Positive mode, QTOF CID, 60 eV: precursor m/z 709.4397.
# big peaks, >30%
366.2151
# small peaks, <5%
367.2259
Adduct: [2M+Na]+
Neutral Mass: 343.2260
Formula: C20H29N3O2
